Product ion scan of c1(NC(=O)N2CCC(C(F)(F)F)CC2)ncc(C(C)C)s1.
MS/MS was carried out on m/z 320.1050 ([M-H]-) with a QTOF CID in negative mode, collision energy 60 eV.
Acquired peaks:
Abundant, > 30 %:
200.065 / 220.071
Less abundant, 5–30 %:
81.976 [C3NS-] / 96.999 / 112.056 [C6H7FN-] / 125.017 [C5H5N2S-] / 152.005 [C6H4N2OS-]
Low abundance, ≤ 5 %:
92.051 [C6H6N-] / 97.995 [C3H2N2S-] / 110.042 / 140.041 [C6H8N2S-]
Ion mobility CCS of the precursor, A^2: 176.2
